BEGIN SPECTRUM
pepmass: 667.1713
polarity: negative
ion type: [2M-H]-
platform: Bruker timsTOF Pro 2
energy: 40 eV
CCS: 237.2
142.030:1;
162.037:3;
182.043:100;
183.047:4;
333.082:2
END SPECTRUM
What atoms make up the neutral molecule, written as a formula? C12H13F3N4O4. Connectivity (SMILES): COc1cc(NC(=O)N2CC(C(=O)O)C(C(F)(F)F)C2)ncn1. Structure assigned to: (3S,4S)-1-[(6-methoxypyrimidin-4-yl)carbamoyl]-4-(trifluoromethyl)pyrrolidine-3-carboxylic acid.
